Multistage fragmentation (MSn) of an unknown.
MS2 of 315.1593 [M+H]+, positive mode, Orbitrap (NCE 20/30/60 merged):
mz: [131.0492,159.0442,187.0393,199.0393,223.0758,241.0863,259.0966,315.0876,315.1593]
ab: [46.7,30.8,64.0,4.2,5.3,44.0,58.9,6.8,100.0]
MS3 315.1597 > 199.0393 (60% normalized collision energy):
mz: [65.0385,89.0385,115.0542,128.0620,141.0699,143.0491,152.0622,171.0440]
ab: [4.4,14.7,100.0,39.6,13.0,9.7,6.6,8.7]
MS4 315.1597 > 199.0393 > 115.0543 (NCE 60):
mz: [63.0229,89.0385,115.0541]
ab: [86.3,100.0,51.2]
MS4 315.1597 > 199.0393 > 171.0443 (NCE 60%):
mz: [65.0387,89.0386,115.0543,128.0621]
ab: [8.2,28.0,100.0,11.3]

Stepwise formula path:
C19H23O4+ -(C7H16O)-> C12H7O3+ -(C3O3)-> C9H7+
C19H23O4+ -(C7H16O)-> C12H7O3+ -(CO)-> C11H7O2+
What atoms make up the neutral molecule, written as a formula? C19H22O4
Likely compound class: Furanocoumarins
Which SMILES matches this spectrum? CC(C)=CCc1c2c(cc3ccc(=O)oc13)CC(C(C)(C)O)O2
